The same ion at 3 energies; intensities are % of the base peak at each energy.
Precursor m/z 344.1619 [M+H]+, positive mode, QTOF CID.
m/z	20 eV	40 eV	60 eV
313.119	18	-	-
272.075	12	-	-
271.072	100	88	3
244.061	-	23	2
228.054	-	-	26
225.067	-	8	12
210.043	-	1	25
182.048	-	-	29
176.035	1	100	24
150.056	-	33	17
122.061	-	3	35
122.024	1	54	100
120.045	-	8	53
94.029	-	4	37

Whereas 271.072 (C14H11N2O4+) is the most intense fragment under gentle conditions, 122.024 (C6H4NO2+) prevails under harsh ones.
Assign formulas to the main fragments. 313.119 C17H17N2O4+, 271.072 C14H11N2O4+, 225.067 C13H9N2O2+, 176.035 C9H6NO3+, 150.056 C8H8NO2+, 122.061 C7H8NO+, 122.024 C6H4NO2+, 120.045 C7H6NO+
Which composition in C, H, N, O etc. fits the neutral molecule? C18H21N3O4
Output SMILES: CNC(=O)c1cc(OC)ccc1NC(=O)c1ccc(OC(C)C)nc1
